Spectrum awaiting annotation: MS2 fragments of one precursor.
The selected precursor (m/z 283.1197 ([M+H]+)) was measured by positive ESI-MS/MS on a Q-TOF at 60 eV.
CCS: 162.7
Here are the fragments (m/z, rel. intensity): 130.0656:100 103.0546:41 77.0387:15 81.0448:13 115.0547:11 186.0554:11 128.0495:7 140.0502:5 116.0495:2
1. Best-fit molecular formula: C15H14N4O2
2. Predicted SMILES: c1(CNC(=O)c2c(O)nc3ccccc3c2C)ncc[nH]1
3. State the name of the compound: 2-hydroxy-N-[(1H-imidazol-2-yl)methyl]-4-methylquinoline-3-carboxamide
